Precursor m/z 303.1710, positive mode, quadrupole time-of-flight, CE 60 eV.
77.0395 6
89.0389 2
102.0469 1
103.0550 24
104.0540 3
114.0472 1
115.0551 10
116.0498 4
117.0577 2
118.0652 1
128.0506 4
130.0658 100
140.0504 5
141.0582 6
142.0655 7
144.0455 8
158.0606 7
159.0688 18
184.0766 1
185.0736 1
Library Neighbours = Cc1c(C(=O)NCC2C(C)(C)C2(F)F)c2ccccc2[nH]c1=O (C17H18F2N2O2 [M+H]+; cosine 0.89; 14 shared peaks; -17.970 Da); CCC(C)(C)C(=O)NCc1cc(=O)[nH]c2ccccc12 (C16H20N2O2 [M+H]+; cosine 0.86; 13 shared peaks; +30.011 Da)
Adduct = [M+H]+
Candidate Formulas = C10H22N8OS (0.0 ppm), C17H22N2O3 (+2.3 ppm), C15H27O4P (-3.2 ppm), C14H26ClF3O (+4.3 ppm), C17H25ClF2 (+8.1 ppm); 21 CHNOPSFCl formulas within 10 ppm
Formula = C17H22N2O3
Smiles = Cc1c(C(=O)NCC(C)(O)C(C)C)c2ccccc2[nH]c1=O
